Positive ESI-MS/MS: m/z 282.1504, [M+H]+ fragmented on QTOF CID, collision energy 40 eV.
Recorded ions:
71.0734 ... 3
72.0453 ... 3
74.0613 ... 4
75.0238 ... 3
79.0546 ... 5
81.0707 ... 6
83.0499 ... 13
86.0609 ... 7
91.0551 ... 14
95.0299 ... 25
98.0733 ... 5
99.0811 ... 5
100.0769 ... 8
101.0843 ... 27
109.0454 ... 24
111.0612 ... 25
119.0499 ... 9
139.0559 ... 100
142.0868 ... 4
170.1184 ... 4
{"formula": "C15H20FNO3", "smiles": "CC(Oc1cccc(F)c1)C(=O)NC(C)C1CCOC1", "name": "2-(3-fluorophenoxy)-N-[1-(oxolan-3-yl)ethyl]propanamide"}
